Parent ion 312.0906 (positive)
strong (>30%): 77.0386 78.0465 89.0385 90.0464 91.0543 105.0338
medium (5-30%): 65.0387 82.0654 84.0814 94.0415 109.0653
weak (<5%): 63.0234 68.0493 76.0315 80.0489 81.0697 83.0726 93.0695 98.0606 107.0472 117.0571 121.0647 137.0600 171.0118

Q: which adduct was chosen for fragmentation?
[M+H-CH3OH]+
Molecular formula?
C15H21NO6S
Molecular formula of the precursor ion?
C14H18NO5S+
Assigned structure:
COCc1ccc(OC)c(S(=O)(=O)N2CCCCC2C(=O)O)c1
Instrument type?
Bruker timsTOF Pro 2
Collision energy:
60 eV
Collision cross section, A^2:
162.6
